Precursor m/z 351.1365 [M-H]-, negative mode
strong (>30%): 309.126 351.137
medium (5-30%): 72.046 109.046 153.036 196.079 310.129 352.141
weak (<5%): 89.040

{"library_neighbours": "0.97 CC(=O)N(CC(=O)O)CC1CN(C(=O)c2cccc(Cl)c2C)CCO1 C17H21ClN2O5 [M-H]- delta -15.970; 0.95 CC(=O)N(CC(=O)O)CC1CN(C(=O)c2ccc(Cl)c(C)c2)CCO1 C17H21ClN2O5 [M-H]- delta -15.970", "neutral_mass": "352.1435", "formula": "C17H21FN2O5", "fragments": "309.126 C15H18FN2O4-, 196.079 C10H11FNO2-, 109.046 C7H6F-", "neutral_losses": "C2H2O (ketene) to 309.126", "smiles": "N1(C(=O)c2cccc(F)c2C)CCOC(CN(CC(=O)O)C(C)=O)C1", "instrument": "Bruker timsTOF Pro 2", "collision_energy": "stepped 20/40/60 eV", "ccs": "176.9"}
